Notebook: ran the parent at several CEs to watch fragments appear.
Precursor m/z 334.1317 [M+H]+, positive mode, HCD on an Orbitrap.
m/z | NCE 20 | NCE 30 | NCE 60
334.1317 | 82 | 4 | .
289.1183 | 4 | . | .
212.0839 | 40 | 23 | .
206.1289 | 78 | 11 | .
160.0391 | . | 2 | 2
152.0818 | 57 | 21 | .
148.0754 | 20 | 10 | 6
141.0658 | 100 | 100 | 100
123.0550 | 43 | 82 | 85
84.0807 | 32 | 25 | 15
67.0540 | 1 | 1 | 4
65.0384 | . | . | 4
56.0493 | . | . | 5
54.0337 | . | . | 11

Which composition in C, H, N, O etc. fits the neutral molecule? C17H20ClN3O2
Assigned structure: Cc1[nH]nc(C(=O)N2CCC(Oc3ccccc3Cl)CC2)c1C
